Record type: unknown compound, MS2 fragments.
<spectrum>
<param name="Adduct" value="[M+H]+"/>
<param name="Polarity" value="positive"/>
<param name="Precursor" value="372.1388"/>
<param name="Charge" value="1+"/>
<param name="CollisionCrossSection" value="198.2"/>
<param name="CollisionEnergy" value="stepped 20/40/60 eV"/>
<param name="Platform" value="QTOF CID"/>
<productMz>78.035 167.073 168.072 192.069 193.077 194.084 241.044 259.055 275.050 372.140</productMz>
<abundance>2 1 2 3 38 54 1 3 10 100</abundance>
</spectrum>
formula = C19H21N3O3S
rdbe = 11
groups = sulfonamide, benzene ring, pyridine, morpholine, imidazole
smiles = CC1CN(S(=O)(=O)c2cccc(-c3cn4ccccc4n3)c2)CC(C)O1
